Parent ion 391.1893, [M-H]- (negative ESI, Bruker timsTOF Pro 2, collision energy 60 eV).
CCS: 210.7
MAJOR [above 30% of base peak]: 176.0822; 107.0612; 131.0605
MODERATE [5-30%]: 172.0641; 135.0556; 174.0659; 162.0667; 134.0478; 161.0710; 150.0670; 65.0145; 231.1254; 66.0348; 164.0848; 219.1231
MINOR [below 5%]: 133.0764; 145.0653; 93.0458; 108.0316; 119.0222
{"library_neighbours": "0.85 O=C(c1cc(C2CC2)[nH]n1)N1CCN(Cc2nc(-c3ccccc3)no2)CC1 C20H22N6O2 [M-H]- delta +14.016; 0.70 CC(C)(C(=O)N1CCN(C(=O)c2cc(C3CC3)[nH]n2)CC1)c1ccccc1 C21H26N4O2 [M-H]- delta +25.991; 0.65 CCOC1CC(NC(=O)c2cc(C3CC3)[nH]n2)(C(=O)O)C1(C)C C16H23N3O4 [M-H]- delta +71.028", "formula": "C21H24N6O2", "fragments": "176.0822 C9H10N3O-, 174.0659 C9H8N3O-, 162.0667 C8H8N3O-, 161.0710 C9H9N2O-, 150.0670 C7H8N3O-, 135.0556 C7H7N2O-, 131.0605 C8H7N2-, 107.0612 C6H7N2-", "rdbe": "13", "smiles": "Cc1ccccc1-c1noc(CN2CCN(C(=O)c3cc(C4CC4)[nH]n3)CC2)n1"}
